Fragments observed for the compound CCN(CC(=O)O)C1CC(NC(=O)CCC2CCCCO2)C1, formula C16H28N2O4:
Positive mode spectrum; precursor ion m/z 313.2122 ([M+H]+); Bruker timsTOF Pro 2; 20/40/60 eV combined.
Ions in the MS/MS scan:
313.212 [100] (C16H29N2O4+), 210.149 [82] (C12H20NO2+), 141.091 [67] (C8H13O2+), 156.102 [41] (C8H14NO2+), 81.070 [37] (C6H9+), 95.085 [31] (C7H11+), 123.081 [31] (C8H11O+), 97.065 [22] (C6H9O+)
CCS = 183.3
